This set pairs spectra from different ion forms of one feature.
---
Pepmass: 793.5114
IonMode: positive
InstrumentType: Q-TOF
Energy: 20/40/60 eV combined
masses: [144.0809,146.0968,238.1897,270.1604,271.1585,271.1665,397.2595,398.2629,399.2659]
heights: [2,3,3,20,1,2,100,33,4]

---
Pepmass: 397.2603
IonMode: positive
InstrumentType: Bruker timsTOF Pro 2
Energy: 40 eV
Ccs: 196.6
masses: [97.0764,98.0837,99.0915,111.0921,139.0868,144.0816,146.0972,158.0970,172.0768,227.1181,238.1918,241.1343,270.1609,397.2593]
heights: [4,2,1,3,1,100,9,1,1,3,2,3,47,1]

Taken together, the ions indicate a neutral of 396.2521 from 793.5114 as [2M+H]+; 396.2530 from 397.2603 as [M+H]+.
Q: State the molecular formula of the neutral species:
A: C23H32N4O2
Q: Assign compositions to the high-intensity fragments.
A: from the [2M+H]+ precursor, 397.2595 C23H33N4O2+, 270.1604 C16H20N3O+, 146.0968 C10H12N+
Q: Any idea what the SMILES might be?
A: Cc1cc2ccccc2n1CC(=O)N1CCN(CC(=O)N2CCCCCC2)CC1
